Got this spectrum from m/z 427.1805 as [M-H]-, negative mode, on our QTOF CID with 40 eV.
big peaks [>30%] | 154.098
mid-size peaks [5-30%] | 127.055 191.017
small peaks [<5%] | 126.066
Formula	C22H28N4O3S
Smiles	CCN(CC)Cc1nc(C2(NS(=O)(=O)c3cccc4ccccc34)CCCC2)no1
